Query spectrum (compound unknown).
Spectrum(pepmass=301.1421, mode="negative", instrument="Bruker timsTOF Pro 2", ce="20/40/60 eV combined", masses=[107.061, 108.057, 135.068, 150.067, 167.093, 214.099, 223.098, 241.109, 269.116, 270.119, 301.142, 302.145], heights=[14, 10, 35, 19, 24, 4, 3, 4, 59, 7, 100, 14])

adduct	[M-H]-
neutral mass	302.1491
precursor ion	C14H17N6O2-
fragments	269.116 C13H13N6O-, 167.093 C7H11N4O-, 135.068 C6H7N4-
neutral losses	CH4O (methanol) to 269.116
formula	C14H18N6O2
rdbe	9
groups	amide, methoxy, pyrrolidine, pyrazole
smiles	COC1CN(C(=O)c2cc(C3CC3)[nH]n2)CC1c1c[nH]nn1
